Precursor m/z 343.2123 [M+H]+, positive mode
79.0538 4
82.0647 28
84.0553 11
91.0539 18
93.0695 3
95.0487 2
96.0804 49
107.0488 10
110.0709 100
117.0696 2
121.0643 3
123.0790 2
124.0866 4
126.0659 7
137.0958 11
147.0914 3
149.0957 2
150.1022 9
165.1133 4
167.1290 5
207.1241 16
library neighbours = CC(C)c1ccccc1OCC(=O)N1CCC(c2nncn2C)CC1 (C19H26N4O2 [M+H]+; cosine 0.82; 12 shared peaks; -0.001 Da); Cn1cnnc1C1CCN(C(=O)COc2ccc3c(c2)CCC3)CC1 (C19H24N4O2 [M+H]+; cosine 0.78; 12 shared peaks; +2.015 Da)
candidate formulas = C15H31FO7 (-1.0 ppm), C19H26N4O2 (-1.6 ppm), C16H32F2O3S (+2.9 ppm), C14H29F3N4S (-4.3 ppm); 19 CHNOPSFCl formulas within 5 ppm
formula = C19H26N4O2
diagnostic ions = 91.0539 = benzyl/tropylium
groups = amide, benzene ring, piperidine
smiles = CC(C)c1cccc(OCC(=O)N2CCC(c3nncn3C)CC2)c1
name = 1-[4-(4-methyl-4H-1,2,4-triazol-3-yl)piperidin-1-yl]-2-[3-(propan-2-yl)phenoxy]ethan-1-one
instrument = Orbitrap ID-X
collision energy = NCE 60%
